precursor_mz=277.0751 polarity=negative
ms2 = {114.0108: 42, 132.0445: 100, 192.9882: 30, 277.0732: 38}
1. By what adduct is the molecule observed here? [M-H]-
2. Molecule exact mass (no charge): 278.0822
3. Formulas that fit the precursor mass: C7H14F4N4OS (-0.2 ppm), C14H15ClN2O2 (+0.6 ppm), C11H19Cl2F3 (+2.8 ppm), C10H16FN2O4P (-2.9 ppm), C10H13F3N4S (+3.9 ppm); 18 CHNOPSFCl formulas within 5 ppm
4. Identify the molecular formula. C14H15ClN2O2
5. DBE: 8
6. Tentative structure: c1(NC(=O)c2cc(Cl)cn2C)ccc(CCO)cc1
7. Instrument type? Orbitrap ID-X
8. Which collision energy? NCE 30%
